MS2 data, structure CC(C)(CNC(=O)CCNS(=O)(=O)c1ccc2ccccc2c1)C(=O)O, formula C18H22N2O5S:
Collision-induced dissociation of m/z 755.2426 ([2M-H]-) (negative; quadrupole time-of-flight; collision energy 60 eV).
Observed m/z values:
70.030 4 C3H4NO-
116.071 5 C5H10NO2-
170.082 66 C8H12NO3-
206.029 100 C10H8NO2S-
277.065 20 C13H13N2O3S-
Collision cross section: 252.8
